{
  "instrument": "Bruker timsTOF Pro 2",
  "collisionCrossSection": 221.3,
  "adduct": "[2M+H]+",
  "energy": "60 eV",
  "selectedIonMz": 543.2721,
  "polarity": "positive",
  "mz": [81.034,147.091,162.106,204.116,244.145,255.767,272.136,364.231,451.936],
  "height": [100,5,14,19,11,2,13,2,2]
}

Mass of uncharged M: 271.1321. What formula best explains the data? C15H17N3O2. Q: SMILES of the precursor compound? c1ncccc1N1CCCC(NCc2ccco2)C1=O.
